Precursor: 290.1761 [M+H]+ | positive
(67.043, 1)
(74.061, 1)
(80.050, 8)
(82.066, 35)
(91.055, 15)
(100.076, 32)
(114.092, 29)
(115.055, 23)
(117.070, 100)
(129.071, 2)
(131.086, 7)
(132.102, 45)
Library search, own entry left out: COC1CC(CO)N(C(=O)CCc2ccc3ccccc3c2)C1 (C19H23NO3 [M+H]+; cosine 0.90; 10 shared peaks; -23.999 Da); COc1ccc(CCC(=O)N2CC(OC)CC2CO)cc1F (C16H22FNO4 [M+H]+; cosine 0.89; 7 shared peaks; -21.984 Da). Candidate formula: C17H23NO3. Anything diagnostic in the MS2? 91.055 = benzyl/tropylium. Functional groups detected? amide; alcohol; methoxy; benzene ring; pyrrolidine. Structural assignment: COC1CC(CO)N(C(=O)CCC=Cc2ccccc2)C1. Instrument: Bruker timsTOF Pro 2. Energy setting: 40 eV.
